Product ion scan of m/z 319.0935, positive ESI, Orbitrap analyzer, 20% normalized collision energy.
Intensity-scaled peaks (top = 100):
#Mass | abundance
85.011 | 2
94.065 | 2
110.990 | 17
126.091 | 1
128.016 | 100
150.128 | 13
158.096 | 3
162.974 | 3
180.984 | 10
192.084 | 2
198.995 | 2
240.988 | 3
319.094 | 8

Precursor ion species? [M+H]+. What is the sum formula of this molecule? C16H18N2OS2. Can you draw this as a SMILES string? c1ccc(C(=O)NC(=S)Nc2ccccc2C(C)CC)s1.
